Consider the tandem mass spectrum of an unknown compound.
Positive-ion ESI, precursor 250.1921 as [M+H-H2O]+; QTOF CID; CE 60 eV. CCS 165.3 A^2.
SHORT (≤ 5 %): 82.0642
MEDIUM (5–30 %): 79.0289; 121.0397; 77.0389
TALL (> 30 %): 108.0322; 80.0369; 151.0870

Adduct [M+H-H2O]+ -> M = 250.1921 + 17.0033 = 267.1954 Da
Within 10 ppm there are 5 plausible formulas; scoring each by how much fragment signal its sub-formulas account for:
C11H26FN3O3 -1.6 ppm, 0%
C14H25N3O2 +2.7 ppm, 100%
C7H22FN9O +8.4 ppm, 24%
Most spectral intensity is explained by C14H25N3O2; it sits at +2.7 ppm with RDBE 4.
Taking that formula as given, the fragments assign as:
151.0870 C8H11N2O+, loss of C6H13N
121.0397 C6H5N2O+, loss of C8H19N
108.0322 C5H4N2O+, loss of C9H20N
80.0369 C4H4N2+, loss of C10H20NO
79.0289 C4H3N2+, loss of C10H21NO
Cleaved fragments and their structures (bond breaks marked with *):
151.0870 *C(=O)c1cc(CC(C)C)n[nH]1
108.0322 *Cc1cc(C(*)=O)[nH]n1
80.0369 *Cc1cc(*)[nH]n1
79.0289 *Cc1cc(*)[nH]n1
Confirmed: CCCC(C)(O)CNC(=O)c1cc(CC(C)C)n[nH]1 (C14H25N3O2).
